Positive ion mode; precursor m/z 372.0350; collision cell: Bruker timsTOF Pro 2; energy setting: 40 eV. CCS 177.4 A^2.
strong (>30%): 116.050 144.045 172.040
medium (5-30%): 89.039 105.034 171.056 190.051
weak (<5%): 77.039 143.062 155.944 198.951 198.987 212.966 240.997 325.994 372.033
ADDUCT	[M+H]+
FORMULA	C17H14BrN3O2
SMILES	CCN(C(=O)c1coc(-c2ccccc2)n1)c1ccc(Br)cn1
